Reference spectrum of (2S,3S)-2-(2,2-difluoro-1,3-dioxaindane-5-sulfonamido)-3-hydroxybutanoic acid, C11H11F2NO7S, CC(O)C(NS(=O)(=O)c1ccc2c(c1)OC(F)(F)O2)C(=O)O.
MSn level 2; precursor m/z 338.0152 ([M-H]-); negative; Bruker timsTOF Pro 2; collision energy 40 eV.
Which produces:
MAJOR [above 30% of base peak]:
157.0103 [C7H3F2O2-] 220.9730
MODERATE [5-30%]:
91.0191 [C6H3O-] 93.0149 [C6H2F-]
MINOR [below 5%]:
235.9828 [C10H3FNO3S-] 169.9905
CCS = 164.2
